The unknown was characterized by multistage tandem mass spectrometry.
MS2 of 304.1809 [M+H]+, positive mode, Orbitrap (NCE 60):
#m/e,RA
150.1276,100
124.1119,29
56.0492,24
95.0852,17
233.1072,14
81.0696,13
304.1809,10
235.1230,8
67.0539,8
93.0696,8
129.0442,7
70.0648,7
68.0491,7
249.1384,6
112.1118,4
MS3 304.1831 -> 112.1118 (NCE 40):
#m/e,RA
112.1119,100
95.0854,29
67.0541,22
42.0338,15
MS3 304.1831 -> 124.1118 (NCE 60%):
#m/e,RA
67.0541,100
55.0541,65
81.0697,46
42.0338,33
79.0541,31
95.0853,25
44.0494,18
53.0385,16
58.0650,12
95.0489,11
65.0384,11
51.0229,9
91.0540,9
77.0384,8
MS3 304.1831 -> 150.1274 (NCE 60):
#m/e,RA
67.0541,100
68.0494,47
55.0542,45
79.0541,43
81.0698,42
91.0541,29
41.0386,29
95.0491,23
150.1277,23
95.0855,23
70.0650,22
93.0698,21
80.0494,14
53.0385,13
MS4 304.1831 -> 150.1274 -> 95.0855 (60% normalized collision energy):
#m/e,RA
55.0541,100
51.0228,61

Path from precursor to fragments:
C17H23FN3O+ -(C10H9FN2O)-> C7H14N+
C17H23FN3O+ -(C9H9FN2O)-> C8H14N+
C17H23FN3O+ -(C7H7FN2O)-> C10H16N+ -(C3H5N)-> C7H11+
- Determine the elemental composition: C17H22FN3O
- Connectivity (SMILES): c1(NC(=O)N2CC(N3CC4CCCC4C3)C2)ccccc1F
